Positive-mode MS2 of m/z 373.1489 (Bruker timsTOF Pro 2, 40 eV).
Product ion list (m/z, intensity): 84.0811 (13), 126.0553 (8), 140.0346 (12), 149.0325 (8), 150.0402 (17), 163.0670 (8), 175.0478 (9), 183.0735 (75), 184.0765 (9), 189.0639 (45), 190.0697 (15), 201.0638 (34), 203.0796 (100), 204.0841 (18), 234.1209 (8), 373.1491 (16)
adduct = [M+H]+
formula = C16H19F3N4O3
smiles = COCc1cc(C(=O)N(C)CC2CCc3nc(C(F)(F)F)cn3C2)no1
